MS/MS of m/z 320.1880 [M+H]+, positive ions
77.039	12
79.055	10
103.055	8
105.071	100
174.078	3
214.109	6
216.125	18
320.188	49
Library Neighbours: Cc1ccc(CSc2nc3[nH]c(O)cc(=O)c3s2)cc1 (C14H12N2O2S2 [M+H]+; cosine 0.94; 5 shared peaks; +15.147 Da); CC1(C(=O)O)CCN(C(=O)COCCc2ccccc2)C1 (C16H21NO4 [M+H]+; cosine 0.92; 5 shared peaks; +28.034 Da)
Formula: C19H21N5
Rdbe: 12
Name: 2-{4-[(2-methylphenyl)methyl]-5-(pyrrolidin-1-yl)-4H-1,2,4-triazol-3-yl}pyridine
Smiles: Cc1ccccc1Cn1c(-c2ccccn2)nnc1N1CCCC1
Instrument: Bruker timsTOF Pro 2
Collision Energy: stepped 20/40/60 eV
Ccs: 174.8
